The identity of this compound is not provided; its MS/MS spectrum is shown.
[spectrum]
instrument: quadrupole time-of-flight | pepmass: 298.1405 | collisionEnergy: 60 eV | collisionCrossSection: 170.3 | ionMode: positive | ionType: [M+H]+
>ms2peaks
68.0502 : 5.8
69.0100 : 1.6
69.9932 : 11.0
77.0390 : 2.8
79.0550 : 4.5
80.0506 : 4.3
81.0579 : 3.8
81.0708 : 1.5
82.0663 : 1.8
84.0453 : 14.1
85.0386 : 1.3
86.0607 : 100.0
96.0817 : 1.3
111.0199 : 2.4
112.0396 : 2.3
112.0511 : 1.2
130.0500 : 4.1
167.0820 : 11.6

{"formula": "C13H19N3O5", "smiles": "CC(C)(C)c1cc(NC(=O)N2CCOC(C(=O)O)C2)no1"}
